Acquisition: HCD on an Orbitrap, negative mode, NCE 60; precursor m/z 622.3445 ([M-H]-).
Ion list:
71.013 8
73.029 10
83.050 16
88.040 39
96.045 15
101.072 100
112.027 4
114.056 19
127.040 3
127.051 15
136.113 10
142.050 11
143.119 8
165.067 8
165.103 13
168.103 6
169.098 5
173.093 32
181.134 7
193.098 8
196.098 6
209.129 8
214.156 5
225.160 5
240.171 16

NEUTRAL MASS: 623.3530
PRECURSOR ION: C30H48N5O9-
FRAGMENTS: 73.029 C3H5O2-; 71.013 C3H3O2-
FORMULA: C30H49N5O9
RDBE: 9
CLASS: Peptidomimetics / Depsipeptides
GROUPS: carboxylic acid, lactone, lactam, pyrrolidine
SMILES: C1(=O)NC(C(C)CC)C(=O)N(C)C(C(C)C)C(=O)N(C)C(C)C(=O)NCCC(=O)OC(CC(C)C(=O)O)C(=O)N2CCCC12
NAME: Destruxin D
